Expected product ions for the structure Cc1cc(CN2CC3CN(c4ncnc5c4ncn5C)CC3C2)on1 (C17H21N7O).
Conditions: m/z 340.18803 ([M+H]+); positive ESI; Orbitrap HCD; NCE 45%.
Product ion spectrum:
58.06496:100[C3H8N+] 68.04925:9[C4H6N+] 70.06492:5[C4H8N+] 96.04417:66[C5H6NO+] 108.08062:4[C7H10N+] 135.06634:11[C6H7N4+] 162.07731:7[C7H8N5+] 176.09303:24[C8H10N5+] 200.09301:8[C10H10N5+] 214.10883:10[C11H12N5+] 245.15091:11[C12H17N6+] 340.18790:13[C17H22N7O+]
